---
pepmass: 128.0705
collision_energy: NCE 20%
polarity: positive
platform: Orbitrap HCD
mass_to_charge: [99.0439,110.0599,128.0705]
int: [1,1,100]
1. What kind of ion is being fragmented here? [M+H]+
2. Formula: C6H9NO2
3. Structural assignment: O=C(O)C1=CCCNC1
4. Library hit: Guvacine
5. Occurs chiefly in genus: Areca
